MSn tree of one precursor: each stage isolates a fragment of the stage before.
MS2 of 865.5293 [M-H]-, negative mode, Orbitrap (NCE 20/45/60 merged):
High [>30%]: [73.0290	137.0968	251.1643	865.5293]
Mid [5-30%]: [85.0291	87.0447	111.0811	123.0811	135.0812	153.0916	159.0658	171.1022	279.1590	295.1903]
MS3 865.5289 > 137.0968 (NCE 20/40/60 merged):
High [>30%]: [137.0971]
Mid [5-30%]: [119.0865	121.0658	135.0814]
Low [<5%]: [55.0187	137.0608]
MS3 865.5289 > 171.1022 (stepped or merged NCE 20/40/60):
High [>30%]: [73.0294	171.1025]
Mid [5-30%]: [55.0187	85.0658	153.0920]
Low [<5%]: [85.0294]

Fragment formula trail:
C47H77O14- -(C38H64O13)-> C9H13O-
C47H77O14- -(C38H62O11)-> C9H15O3-
FORMULA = C47H78O14
NP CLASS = Polyketides > Polyethers > Polyether ionophores
SMILES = COC1CCC(OC2CC(C3(C)CCC4(CC(O)C(C)C(C(C)C=C(C)C(=O)C(C)CC(C)C(=O)O)O4)O3)OC3(OC(C4OC(O)(CO)C(C)CC4C)CC3C)C2C)OC1C
NAME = Dianemycin
